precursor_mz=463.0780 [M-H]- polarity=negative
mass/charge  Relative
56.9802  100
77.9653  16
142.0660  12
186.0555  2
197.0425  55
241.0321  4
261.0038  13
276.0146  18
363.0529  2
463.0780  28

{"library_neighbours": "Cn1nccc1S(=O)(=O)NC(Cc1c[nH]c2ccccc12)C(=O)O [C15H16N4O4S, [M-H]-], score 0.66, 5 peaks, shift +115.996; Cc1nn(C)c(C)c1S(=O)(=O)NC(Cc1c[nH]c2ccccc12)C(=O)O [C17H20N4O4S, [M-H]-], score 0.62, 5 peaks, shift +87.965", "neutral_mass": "464.0864", "formula": "C24H20N2O4S2", "fragments": "276.0146 C13H10NO2S2-; 261.0038 C13H9O2S2-; 142.0660 C10H8N-; 77.9653 NO2S-", "smiles": "[nH]1cc(CC(NS(=O)(=O)c2ccc(C#Cc3ccc(C)cc3)s2)C(=O)O)c2ccccc12", "instrument": "Orbitrap ID-X, MSn scans merged into one pseudo-MS2", "collision_energy": "NCE 20/30/40/60 merged"}
